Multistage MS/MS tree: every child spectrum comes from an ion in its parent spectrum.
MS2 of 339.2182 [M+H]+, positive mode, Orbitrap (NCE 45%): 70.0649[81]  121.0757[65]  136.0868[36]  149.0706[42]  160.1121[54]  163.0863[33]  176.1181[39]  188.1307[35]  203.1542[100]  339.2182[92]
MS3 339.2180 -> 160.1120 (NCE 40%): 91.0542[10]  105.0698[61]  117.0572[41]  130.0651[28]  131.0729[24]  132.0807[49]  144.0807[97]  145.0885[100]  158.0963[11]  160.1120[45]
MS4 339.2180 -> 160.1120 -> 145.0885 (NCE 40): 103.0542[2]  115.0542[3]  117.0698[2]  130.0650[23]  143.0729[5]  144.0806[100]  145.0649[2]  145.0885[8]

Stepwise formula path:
C20H27N4O+ -(C9H13N3O)-> C11H14N+ -(CH3)-> C10H11N+
FORMULA: C20H26N4O
SMILES: Cc1cccc(N2CCN(C(=O)C3CCc4cncn4C3)CC2)c1C
